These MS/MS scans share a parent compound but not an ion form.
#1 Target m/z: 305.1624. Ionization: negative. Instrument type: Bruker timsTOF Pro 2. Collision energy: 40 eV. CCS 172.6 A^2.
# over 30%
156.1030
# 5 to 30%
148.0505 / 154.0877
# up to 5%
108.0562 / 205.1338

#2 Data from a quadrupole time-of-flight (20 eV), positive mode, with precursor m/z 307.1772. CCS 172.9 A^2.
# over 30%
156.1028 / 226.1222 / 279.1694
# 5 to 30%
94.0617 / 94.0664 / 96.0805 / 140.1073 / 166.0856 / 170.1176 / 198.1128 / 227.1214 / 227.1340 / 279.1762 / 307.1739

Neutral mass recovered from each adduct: 306.1697 from 305.1624 as [M-H]-, 306.1699 from 307.1772 as [M+H]+.
1. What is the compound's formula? C15H22N4O3
2. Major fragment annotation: from the [M+H]+ precursor, 198.1128 C10H16NO3+; 156.1028 C8H14NO2+; 140.1073 C8H14NO+; 96.0805 C6H10N+; 94.0664 C6H8N+
3. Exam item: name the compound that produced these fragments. 3-{1-[2-(4-cyclopropyl-1H-1,2,3-triazol-1-yl)acetyl]piperidin-3-yl}propanoic acid
4. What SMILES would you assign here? O=C(O)CCC1CCCN(C(=O)Cn2cc(C3CC3)nn2)C1
